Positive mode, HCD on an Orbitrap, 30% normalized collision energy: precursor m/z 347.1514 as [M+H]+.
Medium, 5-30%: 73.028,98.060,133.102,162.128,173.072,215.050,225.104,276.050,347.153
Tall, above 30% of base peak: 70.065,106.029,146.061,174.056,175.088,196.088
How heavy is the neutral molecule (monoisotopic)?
346.1430
Which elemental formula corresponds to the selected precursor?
C20H19N4O2+
Main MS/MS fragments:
175.088 C10H11N2O+, 146.061 C9H8NO+, 106.029 C6H4NO+
The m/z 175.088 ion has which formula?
C10H11N2O+
Name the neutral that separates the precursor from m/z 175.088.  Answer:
C10H8N2O
Motif-indicating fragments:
70.065 = pyrrolinium (proline/pyrrolidine immonium)
Deduce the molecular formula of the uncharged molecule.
C20H18N4O2
Count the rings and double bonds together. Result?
14
Q: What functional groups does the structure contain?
amide, benzene ring, pyridine, pyrrolidine
Elucidated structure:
O=C(NC1CCN(C(=O)c2ccncc2)C1)c1ccc2ccccc2n1
